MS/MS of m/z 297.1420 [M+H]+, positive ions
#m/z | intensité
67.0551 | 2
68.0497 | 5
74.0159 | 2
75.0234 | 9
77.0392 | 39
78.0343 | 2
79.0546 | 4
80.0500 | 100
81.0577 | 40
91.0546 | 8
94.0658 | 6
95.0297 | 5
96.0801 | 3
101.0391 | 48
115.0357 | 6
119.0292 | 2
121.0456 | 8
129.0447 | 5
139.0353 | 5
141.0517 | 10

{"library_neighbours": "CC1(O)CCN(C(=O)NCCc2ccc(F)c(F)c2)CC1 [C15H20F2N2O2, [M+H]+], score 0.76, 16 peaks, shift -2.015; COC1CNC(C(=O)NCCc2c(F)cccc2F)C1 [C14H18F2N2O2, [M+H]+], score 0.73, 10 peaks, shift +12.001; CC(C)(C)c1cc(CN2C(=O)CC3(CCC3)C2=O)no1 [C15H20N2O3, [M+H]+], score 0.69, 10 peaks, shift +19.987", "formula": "C15H18F2N2O2", "fragments": "141.0517 C8H7F2+; 115.0357 C6H5F2+; 101.0391 C8H5+; 91.0546 C7H7+; 81.0577 C5H7N+; 80.0500 C5H6N+; 75.0234 C6H3+; 68.0497 C4H6N+", "name": "3-cyclopropyl-N-[2-(2,3-difluorophenyl)ethyl]-3-hydroxyazetidine-1-carboxamide", "smiles": "O=C(NCCc1cccc(F)c1F)N1CC(O)(C2CC2)C1", "instrument": "Bruker timsTOF Pro 2", "collision_energy": "60 eV", "ccs": "165.2"}
